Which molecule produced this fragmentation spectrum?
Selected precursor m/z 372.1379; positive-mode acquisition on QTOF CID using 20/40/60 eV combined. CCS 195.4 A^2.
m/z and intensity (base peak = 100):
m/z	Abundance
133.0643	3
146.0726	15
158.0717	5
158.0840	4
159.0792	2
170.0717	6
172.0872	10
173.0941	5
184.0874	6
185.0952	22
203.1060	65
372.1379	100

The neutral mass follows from [M+H]+ as 372.1379 - 1.0073 = 371.1306 Da.
formula_candidates=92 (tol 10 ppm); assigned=C19H21N3O3S; error=+0.7 ppm; rdbe=11
Fragment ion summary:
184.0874 C11H10N3+, loss of C8H12O3S
172.0872 C10H10N3+, loss of C9H12O3S
170.0717 C10H8N3+, loss of C9H14O3S
158.0840 C10H10N2+, loss of C9H12NO3S
158.0717 C9H8N3+, loss of C10H14O3S
146.0726 C8H8N3+, loss of C11H14O3S
Output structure CCc1ccccc1S(=O)(=O)Nc1ccc2[nH]c(C3CCCO3)nc2c1, formula C19H21N3O3S.
